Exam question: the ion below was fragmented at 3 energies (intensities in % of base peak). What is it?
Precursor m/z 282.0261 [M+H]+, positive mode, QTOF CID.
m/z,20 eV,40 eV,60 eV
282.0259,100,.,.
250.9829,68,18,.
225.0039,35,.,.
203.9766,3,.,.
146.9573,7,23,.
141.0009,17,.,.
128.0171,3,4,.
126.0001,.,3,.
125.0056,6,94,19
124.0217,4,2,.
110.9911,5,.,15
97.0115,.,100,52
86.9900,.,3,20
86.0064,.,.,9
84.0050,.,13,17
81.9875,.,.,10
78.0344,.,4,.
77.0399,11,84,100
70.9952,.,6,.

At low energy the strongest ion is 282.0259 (C12H12NO3S2+), but at high energy 77.0399 (C6H5+) outgrows it.
Label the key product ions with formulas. 250.9829 C11H7O3S2+, 225.0039 C10H9O2S2+, 146.9573 C4H3O2S2+, 141.0009 C6H5O2S+, 125.0056 C6H5OS+, 110.9911 C5H3OS+, 97.0115 C5H5S+, 81.9875 C4H2S+. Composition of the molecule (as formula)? C12H11NO3S2. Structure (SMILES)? CNC(=O)c1ccc(S(=O)(=O)c2ccccc2)s1.
